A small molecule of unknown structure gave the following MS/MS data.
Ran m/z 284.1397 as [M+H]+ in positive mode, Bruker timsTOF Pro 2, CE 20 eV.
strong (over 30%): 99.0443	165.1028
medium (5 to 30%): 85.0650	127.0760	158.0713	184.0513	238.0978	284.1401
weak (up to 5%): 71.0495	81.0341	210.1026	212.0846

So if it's [M+H]+, the molecule itself is 284.1397 - 1.0073 = 283.1324 Da.
We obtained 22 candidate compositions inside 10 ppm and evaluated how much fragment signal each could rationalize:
C16H17N3O2 +1.2 ppm, 100%
C14H22NO3P -4.6 ppm, 100%
C15H22ClNO2 -5.2 ppm, 100%
Tied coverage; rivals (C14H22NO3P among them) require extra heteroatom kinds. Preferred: C16H17N3O2, +1.2 ppm, RDBE 10.
How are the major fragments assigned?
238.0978 C14H12N3O+, loss of ethanol (C2H6O)
184.0513 C10H6N3O+, loss of C6H12O
158.0713 C9H8N3+, loss of C7H10O2
85.0650 C5H9O+, loss of C11H9N3O
71.0495 C4H7O+, loss of C12H11N3O
Likely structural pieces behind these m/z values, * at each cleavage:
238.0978 *C1CC(c2nc(-c3ccc4[nH]ccc4c3)no2)C1
184.0513 *c1nc(-c2ccc3[nH]ccc3c2)no1
Verdict: 5-[5-(3-ethoxycyclobutyl)-1,2,4-oxadiazol-3-yl]-1H-indole, formula C16H17N3O2, SMILES CCOC1CC(c2nc(-c3ccc4[nH]ccc4c3)no2)C1.
